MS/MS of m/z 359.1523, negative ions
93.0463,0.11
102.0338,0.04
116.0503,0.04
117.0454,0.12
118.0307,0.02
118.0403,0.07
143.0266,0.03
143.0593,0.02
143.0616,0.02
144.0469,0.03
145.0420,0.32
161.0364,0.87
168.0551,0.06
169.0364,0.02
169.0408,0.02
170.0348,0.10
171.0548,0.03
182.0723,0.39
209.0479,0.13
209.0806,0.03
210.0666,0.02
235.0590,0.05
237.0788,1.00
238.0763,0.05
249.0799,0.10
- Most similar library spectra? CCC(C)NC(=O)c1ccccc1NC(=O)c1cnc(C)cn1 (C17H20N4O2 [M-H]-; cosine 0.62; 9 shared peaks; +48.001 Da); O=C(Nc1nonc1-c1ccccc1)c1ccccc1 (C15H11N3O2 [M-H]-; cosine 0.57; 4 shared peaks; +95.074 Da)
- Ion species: [M-H]-
- Enter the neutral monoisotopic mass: 360.1586
- Formula: C21H20N4O2
- Molecular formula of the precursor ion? C21H19N4O2-
- Enter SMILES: Cc1cnc(C(=O)Nc2ccccc2C(=O)NCCc2ccccc2)cn1
- Record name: 5-methyl-N-{2-[(2-phenylethyl)carbamoyl]phenyl}pyrazine-2-carboxamide
- Which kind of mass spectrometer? Bruker timsTOF Pro 2
- CE: 60 eV
- CCS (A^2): 186.1
